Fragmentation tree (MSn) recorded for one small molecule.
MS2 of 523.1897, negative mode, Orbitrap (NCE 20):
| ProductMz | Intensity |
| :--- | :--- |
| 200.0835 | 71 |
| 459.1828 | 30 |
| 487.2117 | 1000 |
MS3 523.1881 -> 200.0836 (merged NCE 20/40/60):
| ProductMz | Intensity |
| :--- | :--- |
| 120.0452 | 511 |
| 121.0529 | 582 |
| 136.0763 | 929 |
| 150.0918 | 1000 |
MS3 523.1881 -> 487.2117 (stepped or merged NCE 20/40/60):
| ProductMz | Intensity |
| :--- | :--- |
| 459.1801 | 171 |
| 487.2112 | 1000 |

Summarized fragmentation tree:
C23H32ClN6O4S- -(ClH)-> C23H31N6O4S-
1. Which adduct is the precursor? [M+Cl]-
2. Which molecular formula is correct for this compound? C23H32N6O4S
3. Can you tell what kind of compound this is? Benzene and substituted derivatives / Benzenesulfonamides
4. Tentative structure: CCCc1nc(C)c2c(=O)nc(-c3cc(S(=O)(=O)N4CCN(CC)CC4)ccc3OCC)[nH]n12
